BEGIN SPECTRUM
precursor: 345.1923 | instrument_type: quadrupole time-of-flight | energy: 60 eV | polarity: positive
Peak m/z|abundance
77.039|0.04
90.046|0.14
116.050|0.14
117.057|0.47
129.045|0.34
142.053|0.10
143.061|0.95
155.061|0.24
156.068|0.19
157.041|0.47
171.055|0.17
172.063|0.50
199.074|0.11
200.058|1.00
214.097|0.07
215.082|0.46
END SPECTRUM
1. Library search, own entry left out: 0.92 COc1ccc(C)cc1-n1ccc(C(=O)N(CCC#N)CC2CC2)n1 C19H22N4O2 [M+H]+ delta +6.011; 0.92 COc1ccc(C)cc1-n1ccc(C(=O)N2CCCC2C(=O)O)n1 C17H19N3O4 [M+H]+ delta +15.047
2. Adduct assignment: [M+H]+
3. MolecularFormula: C18H24N4O3
4. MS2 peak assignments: 200.058 C11H8N2O2+, 172.063 C10H8N2O+, 143.061 C9H7N2+
5. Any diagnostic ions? 77.039 = phenyl
6. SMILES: COc1ccc(C)cc1-n1ccc(C(=O)N2CCN(CCO)CC2)n1
